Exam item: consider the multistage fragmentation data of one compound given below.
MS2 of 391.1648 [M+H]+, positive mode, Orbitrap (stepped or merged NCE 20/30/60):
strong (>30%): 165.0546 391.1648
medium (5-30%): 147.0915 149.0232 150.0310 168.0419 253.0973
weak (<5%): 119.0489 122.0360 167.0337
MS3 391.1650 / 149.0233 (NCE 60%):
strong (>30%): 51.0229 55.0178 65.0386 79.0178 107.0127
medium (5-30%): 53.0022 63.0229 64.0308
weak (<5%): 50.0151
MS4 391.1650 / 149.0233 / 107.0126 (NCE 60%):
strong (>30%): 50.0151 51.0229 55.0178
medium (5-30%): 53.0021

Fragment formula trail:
C23H23N2O4+, minus C15H18N2O gives C8H5O3+, minus C2H2O gives C6H3O2+
formula	C23H22N2O4
smiles	COc1cccc(OC)c1C(=O)Nc1cccc(NC(=O)c2ccccc2C)c1
